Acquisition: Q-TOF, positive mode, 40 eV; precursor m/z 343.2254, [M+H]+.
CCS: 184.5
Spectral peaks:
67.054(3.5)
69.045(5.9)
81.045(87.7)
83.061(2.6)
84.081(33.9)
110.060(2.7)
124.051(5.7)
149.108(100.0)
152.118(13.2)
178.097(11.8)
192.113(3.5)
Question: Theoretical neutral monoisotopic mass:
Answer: 342.2168
Question: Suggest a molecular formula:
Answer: C18H26N6O
Question: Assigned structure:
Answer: O=C(NCc1ccn(C2CCCC2)n1)N1CCC(n2cccn2)CC1
